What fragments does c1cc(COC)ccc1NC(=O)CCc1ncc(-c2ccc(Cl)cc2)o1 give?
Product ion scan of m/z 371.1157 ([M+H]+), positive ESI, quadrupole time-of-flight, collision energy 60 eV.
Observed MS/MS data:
strong (>30%): 137.015
medium (5-30%): 101.039 102.047 138.996 192.021
weak (<5%): 89.039 115.056 116.063 143.073
